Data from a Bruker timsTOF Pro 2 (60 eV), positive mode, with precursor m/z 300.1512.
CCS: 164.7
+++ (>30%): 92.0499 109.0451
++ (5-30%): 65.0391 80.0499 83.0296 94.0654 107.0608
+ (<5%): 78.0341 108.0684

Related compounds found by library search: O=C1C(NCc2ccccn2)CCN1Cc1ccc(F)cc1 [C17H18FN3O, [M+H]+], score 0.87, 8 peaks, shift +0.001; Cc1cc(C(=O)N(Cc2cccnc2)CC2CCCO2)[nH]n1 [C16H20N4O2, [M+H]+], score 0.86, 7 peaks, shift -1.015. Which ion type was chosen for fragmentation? [M+H]+. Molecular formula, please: C17H18FN3O. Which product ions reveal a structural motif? 109.0451 = fluorobenzyl. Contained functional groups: lactam, secondary amine, benzene ring, pyridine, aryl fluoride. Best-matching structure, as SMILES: O=C1C(NCc2cccnc2)CCN1Cc1ccc(F)cc1.
